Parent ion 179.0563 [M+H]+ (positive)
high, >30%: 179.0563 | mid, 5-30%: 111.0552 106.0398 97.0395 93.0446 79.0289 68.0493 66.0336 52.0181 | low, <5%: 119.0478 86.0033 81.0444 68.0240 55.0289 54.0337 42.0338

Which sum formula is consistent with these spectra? C7H6N4O2
What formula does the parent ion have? C7H7N4O2+
Which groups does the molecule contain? carboxylic acid, pyrimidine
Tentative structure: c1cn2nc(C(=O)O)nc2nc1C
Which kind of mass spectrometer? Orbitrap ID-X, MSn scans merged into one pseudo-MS2
Which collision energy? merged NCE 20/40/60
